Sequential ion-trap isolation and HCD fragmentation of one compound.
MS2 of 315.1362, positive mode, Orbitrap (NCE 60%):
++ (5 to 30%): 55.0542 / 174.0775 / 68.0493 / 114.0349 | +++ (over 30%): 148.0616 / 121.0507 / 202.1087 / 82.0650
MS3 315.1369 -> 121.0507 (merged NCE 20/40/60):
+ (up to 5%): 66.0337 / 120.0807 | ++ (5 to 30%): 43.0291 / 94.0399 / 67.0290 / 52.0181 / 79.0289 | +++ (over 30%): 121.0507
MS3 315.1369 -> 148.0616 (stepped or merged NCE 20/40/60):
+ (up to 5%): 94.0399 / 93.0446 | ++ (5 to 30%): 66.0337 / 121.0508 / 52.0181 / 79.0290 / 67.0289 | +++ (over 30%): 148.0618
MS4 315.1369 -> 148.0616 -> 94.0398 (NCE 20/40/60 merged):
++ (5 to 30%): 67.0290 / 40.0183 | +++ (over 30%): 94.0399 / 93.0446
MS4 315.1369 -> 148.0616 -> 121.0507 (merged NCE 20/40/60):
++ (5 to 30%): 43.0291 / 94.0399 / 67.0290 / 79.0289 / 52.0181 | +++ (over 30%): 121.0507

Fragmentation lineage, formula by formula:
C15H16FN6O+ -(C10H11FN2O)-> C5H5N4+
C15H16FN6O+ -(C9H10FNO)-> C6H6N5+ -(C2H2N2)-> C4H4N3+
C15H16FN6O+ -(C9H10FNO)-> C6H6N5+ -(CHN)-> C5H5N4+
1. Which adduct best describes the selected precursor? [M+H]+
2. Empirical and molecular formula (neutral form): C15H15FN6O
3. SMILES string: Fc1ccc(OCC2CCN(c3ccc4nncn4n3)C2)nc1
4. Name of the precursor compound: 5-fluoro-2-[(1-{[1,2,4]triazolo[4,3-b]pyridazin-6-yl}pyrrolidin-3-yl)methoxy]pyridine
